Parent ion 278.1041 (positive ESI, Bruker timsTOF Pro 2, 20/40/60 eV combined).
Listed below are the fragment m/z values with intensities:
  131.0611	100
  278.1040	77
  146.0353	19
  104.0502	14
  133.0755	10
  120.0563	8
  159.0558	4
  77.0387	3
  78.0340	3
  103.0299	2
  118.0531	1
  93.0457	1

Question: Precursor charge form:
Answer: [M+H]+
Question: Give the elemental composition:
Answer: C15H11N5O
Question: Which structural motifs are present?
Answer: amide, nitrile, pyridine
Question: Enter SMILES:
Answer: N#Cc1cncc(NC(=O)Cc2c[nH]c3ncccc23)c1
